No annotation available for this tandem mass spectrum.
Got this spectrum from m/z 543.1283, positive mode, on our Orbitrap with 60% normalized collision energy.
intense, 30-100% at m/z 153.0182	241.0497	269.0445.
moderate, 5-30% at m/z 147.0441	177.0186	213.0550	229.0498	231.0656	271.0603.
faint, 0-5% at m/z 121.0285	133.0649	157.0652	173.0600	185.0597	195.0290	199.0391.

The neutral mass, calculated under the [M+H]+ assumption, is 543.1283 - 1.0073 = 542.1210 Da.
Exam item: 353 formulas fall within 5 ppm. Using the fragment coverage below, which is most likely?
C28H24F2O7S -0.1 ppm, 100%
C24H15FN10O5 -0.1 ppm, 100%
C16H16F6N10O5 +0.2 ppm, 100%
C20H20F2N6O10 +0.2 ppm, 100%
C30H22O10 -0.5 ppm, 100%
Tied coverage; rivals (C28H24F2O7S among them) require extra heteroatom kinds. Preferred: C30H22O10, -0.5 ppm, RDBE 20.
With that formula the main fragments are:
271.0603 C15H11O5+, loss of C15H12O5
269.0445 C15H9O5+, loss of C15H14O5
241.0497 C14H9O4+, loss of C16H14O6
177.0186 C9H5O4+, loss of C21H18O6
153.0182 C7H5O4+, loss of C23H18O6
Answer: C30H22O10, O=C1CC(c2ccc(O)cc2)Oc2c1c(O)cc(O)c2C1C(=O)c2c(O)cc(O)cc2OC1c1ccc(O)cc1
